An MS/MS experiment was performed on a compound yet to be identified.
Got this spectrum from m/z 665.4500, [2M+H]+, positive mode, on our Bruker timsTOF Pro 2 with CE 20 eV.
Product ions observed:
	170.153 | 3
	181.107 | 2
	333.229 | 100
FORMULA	C18H28N4O2
GROUPS	urea, pyrazole
SMILES	O=C(NC1CCc2[nH]ncc2C1)NC1CCOC2(CCCCC2)C1
